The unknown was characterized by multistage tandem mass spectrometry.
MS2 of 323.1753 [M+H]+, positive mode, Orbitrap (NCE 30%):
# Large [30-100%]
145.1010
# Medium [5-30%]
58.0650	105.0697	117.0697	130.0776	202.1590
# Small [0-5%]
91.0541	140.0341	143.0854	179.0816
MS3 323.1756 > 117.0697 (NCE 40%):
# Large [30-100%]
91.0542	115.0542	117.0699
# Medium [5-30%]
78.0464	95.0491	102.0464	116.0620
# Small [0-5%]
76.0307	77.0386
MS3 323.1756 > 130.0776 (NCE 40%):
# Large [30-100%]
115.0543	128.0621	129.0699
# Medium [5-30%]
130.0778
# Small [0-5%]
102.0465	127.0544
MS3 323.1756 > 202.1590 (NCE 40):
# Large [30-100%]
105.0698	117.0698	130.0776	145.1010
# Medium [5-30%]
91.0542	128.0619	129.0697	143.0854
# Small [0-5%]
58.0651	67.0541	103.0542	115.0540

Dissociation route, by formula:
C20H23N2O2+ -(C11H14N2O2)-> C9H9+
C20H23N2O2+ -(C10H13N2O2)-> C10H10+
C20H23N2O2+ -(C6H3NO2)-> C14H20N+
Formula: C20H22N2O2
Smiles: Cc1ccccc1C1CC(N(C(=O)c2ncccc2O)C2CC2)C1
